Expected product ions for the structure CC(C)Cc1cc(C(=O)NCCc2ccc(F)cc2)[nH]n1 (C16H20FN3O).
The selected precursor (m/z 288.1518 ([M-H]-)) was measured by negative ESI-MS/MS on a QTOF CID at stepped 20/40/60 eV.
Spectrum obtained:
81.0460 | 5 <C4H5N2->; 123.0925 | 15 <C7H11N2->; 166.0984 | 94 <C8H12N3O->; 288.1519 | 100 <C16H19FN3O->
Ion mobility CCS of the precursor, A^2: 177.2
